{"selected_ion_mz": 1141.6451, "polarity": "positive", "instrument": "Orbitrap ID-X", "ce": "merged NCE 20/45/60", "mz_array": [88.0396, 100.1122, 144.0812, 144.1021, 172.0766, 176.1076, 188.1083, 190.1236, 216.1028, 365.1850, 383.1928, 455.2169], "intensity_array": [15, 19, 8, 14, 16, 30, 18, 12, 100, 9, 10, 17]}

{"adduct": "[M+Na]+", "formula": "C60H90N6O14", "class": "Organic acids and derivatives > Peptidomimetics > Depsipeptides", "smiles": "N1(C)C(=O)C(C)OC(=O)C(CC(C)C)N(C)C(=O)C(Cc2ccc(N3CCOCC3)cc2)OC(=O)C(CC(C)C)N(C)C(=O)C(C)OC(=O)C(CC(C)C)N(C)C(=O)C(Cc2ccc(N3CCOCC3)cc2)OC(=O)C1CC(C)C", "name": "Emodepside"}
